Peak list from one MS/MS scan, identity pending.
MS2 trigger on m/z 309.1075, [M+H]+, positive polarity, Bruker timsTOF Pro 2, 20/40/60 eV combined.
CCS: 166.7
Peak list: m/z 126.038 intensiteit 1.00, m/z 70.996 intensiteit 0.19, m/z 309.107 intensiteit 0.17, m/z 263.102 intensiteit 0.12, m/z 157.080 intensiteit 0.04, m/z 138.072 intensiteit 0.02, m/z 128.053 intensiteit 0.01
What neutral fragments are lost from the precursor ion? CH2O2 (formic acid (or H2O + CO)) to 263.102. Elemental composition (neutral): C15H17FN2O2S. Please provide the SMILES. CCc1nc(CN(C)C(C(=O)O)c2ccccc2F)cs1.
